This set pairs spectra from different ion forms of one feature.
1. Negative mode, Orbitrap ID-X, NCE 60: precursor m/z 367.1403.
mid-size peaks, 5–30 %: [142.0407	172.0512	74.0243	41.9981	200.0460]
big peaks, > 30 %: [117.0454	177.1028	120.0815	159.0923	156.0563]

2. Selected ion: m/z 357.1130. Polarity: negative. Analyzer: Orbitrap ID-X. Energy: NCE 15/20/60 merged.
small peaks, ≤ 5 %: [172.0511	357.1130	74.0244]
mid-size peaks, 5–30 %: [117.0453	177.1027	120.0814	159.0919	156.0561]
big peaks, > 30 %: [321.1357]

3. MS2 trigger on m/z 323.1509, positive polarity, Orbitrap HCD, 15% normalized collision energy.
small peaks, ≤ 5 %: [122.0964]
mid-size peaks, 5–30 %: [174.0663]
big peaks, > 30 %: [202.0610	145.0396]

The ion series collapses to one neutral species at 322.1421 from 367.1403 as [M+HCOO]-, 322.1436 from 357.1130 as [M+Cl]-, 322.1436 from 323.1509 as [M+H]+.
Formula	C18H18N4O2
Fragments	from the [M+Cl]- precursor, 321.1357 C18H17N4O2-; 177.1027 C10H13N2O-; 159.0919 C10H11N2-; 120.0814 C8H10N-; 117.0453 C7H5N2-
Name	N-(2,6-dimethylphenyl)-2-[(1H-indazol-5-yl)formamido]acetamide
Smiles	Cc1cccc(C)c1NC(=O)CNC(=O)c1ccc2[nH]ncc2c1
